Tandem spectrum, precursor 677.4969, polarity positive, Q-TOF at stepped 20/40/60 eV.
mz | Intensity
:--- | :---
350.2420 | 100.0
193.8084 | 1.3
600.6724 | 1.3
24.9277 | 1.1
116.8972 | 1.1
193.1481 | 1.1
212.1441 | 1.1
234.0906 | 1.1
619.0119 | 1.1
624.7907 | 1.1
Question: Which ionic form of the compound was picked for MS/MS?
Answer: [2M+Na]+
Question: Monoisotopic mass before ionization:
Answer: 327.2522
Question: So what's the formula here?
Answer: C17H33N3O3
Question: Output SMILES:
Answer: CC(C)(C)CC(=O)NCC(=O)NCC(C)N1CC(C)OC(C)C1
